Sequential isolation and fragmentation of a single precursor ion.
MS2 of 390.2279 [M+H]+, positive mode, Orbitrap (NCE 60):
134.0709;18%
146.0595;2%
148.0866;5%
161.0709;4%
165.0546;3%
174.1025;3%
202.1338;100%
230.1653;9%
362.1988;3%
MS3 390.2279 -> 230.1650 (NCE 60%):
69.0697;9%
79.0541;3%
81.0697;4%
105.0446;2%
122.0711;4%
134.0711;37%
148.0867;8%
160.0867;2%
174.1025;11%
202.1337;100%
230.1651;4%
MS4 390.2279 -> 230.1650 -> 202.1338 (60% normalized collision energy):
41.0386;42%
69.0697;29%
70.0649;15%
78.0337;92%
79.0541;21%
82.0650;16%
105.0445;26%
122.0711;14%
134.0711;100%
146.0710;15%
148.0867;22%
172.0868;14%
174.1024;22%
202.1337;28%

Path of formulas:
C23H28N5O+ -(C9H8N2O)-> C14H20N3+ -(C2H4)-> C12H16N3+
Q: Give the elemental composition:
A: C23H27N5O
Q: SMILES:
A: Cc1nc2ccccc2c(=O)n1CC1CCN(c2cc(C3CCC3)ncn2)CC1
